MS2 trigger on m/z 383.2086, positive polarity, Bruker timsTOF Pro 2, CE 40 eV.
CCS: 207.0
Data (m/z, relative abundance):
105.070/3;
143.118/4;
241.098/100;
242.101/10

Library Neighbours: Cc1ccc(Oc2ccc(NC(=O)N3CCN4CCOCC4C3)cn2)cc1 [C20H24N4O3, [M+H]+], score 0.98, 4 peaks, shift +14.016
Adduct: [M+H]+
Neutral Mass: 382.2005
Candidate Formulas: C21H26N4O3 (+2.2 ppm), C11H27FN10O2S (-2.6 ppm), C14H31FN6OS2 (+7.4 ppm), C11H27ClF4N8 (+7.8 ppm); 62 CHNOPSFCl formulas within 10 ppm
Formula: C21H26N4O3
Fragments: 241.098 C14H13N2O2+, 143.118 C7H15N2O+
Smiles: C1CN2CCOCC2CN1C(=O)Nc1ccc(Oc2ccc(C)c(C)c2)nc1
